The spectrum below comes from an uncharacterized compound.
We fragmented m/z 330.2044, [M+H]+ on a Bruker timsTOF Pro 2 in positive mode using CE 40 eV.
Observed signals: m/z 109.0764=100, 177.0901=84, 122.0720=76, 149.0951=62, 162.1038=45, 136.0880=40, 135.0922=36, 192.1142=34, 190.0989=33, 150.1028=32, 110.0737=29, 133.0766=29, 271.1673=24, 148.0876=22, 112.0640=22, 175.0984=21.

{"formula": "C16H23N7O", "smiles": "Cc1c(C2C(NCc3nc(C4CC4)n[nH]3)CC(=O)N2C)cnn1C"}
